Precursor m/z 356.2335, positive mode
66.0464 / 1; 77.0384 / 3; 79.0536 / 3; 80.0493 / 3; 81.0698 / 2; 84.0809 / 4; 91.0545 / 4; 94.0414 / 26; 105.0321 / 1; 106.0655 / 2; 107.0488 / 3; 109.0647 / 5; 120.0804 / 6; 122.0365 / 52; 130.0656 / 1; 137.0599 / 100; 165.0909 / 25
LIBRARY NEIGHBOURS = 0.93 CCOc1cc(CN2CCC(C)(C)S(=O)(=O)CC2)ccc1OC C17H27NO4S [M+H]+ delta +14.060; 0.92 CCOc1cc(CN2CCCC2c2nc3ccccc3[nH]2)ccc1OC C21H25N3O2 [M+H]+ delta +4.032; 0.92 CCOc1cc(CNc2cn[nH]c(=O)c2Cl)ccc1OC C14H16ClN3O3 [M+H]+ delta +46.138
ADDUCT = [M+H]+
CANDIDATE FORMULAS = C21H29N3O2 (+0.7 ppm), C16H30ClN7 (+3.1 ppm), C16H29F4N3O (+4.4 ppm); 29 CHNOPSFCl formulas within 10 ppm
FORMULA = C21H29N3O2
FRAGMENTS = 165.0909 C10H13O2+, 137.0599 C8H9O2+, 120.0804 C8H10N+, 109.0647 C7H9O+, 84.0809 C5H10N+
RDBE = 9
SMILES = CCOc1cc(CNCC2CCN(C)C2c2cccnc2)ccc1OC
INSTRUMENT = Bruker timsTOF Pro 2
COLLISION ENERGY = 60 eV
CCS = 183.3
